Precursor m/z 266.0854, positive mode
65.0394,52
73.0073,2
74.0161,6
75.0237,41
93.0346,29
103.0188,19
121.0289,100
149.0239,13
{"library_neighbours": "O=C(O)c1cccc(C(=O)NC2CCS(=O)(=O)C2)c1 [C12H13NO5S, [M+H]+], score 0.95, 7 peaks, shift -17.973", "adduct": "[M+H]+", "neutral_mass": "265.0773", "candidate_formulas": "C8H10F3N5O2 (-2.0 ppm), C13H15NO3S (+3.2 ppm), C11H12FN5S (-6.1 ppm), C10H13F2NO5 (+7.3 ppm), C6H15F3N3O3P (-8.3 ppm); 21 CHNOPSFCl formulas within 10 ppm", "formula": "C13H15NO3S", "fragments": "121.0289 C7H5O2+; 103.0188 C7H3O+; 93.0346 C6H5O+; 75.0237 C6H3+; 65.0394 C5H5+", "smiles": "O=C(O)c1cccc(C(=O)N2CCCSCC2)c1", "name": "3-(1,4-thiazepane-4-carbonyl)benzoic acid", "instrument": "Bruker timsTOF Pro 2", "collision_energy": "60 eV", "ccs": "160.9"}
